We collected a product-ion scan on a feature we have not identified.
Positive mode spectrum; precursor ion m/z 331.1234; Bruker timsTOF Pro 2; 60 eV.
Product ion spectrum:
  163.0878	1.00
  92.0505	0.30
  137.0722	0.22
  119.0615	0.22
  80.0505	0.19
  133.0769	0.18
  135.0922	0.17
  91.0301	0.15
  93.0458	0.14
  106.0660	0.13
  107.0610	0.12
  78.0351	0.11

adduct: [M+H]+
formula: C16H18N4O2S
name: N-(4-cyclopropyl-1,3-thiazol-2-yl)-4-(morpholin-4-yl)pyridine-2-carboxamide
smiles: O=C(Nc1nc(C2CC2)cs1)c1cc(N2CCOCC2)ccn1
